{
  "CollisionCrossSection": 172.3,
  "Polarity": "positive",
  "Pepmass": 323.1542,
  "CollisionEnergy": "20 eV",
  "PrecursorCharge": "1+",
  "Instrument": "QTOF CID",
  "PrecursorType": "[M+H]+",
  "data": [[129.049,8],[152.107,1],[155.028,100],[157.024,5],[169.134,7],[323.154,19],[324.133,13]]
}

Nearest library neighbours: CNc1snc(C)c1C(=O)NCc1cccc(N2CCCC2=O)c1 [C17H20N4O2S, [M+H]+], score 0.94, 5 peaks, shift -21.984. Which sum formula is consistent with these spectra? C15H22N4O2S. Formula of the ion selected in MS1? C15H23N4O2S+. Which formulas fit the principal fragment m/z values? 169.134 C9H17N2O+; 155.028 C6H7N2OS+; 129.049 C5H9N2S+. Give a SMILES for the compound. CNc1snc(C)c1C(=O)NC1CCN(C(=O)C2CC2)CC1. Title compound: N-(1-cyclopropanecarbonylpiperidin-4-yl)-3-methyl-5-(methylamino)-1,2-thiazole-4-carboxamide.
